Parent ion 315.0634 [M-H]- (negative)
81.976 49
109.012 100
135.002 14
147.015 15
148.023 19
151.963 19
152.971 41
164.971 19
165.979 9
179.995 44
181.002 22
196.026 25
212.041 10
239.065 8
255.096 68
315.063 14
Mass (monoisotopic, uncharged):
316.0704
State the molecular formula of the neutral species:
C16H16N2OS2
Give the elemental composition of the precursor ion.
C16H15N2OS2-
Structure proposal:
CC(C)Cc1csc2[nH]c(=S)n(-c3ccccc3)c(=O)c12
MS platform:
Orbitrap ID-X, MSn scans merged into one pseudo-MS2
Collision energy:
NCE 20/40/45/60 merged
